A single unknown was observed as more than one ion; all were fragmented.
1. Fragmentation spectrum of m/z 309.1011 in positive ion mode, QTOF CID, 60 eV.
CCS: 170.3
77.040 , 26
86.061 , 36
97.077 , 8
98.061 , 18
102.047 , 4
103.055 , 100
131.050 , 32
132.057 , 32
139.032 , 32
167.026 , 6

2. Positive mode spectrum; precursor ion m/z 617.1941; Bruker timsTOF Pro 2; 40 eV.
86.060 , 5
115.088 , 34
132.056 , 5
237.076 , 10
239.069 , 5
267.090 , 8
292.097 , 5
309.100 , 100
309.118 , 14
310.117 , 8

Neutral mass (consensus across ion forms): 308.0938 from 309.1011 as [M+H]+, 308.0934 from 617.1941 as [2M+H]+
- Formula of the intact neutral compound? C15H17ClN2O3
- Peak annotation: from the [M+H]+ precursor, 139.032 C8H8Cl+; 131.050 C9H7O+; 103.055 C8H7+; 86.061 C4H8NO+; 77.040 C6H5+
- Which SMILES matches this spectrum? C1c2cc(Cl)ccc2OCC1C(=O)N1CCNC(=O)CC1
